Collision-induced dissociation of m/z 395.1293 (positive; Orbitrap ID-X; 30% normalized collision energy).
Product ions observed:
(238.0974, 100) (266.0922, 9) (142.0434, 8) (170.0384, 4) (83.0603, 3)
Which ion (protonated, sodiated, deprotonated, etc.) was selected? [M+H]+
Give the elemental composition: C19H18N6O2S
Ring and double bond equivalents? 14
functional_groups: amide, benzene ring
Which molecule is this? 2-[2-(2H-1,2,3-benzotriazol-2-yl)-4-methylphenoxy]-N-(5-ethyl-1,3,4-thiadiazol-2-yl)acetamide
Annotated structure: Cc1ccc(OCC(=O)Nc2nnc(CC)s2)c(-n2nc3ccccc3n2)c1
